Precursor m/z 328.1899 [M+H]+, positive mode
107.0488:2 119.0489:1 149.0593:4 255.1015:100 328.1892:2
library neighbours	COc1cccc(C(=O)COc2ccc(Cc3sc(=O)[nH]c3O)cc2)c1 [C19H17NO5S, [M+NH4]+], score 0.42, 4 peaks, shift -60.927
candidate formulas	C13H22FN7O2 (+2.2 ppm), C20H25NO3 (-2.5 ppm), C13H25N7OS (-4.6 ppm); 16 CHNOPSFCl formulas within 5 ppm
formula	C20H25NO3
fragments	255.1015 C16H15O3+; 149.0593 C9H9O2+
smiles	CC(C)(C)NCc1ccc(OCC2COc3ccccc3O2)cc1
instrument	Orbitrap ID-X
collision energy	NCE 15
